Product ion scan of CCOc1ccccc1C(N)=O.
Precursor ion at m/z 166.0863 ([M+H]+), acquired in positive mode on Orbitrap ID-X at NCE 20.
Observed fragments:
55.018 2
93.070 3 C7H9+
121.028 15 C7H5O2+
121.064 79 C8H9O+
131.049 10 C9H7O+
138.055 4 C7H8NO2+
149.059 100 C9H9O2+
166.086 4 C9H12NO2+
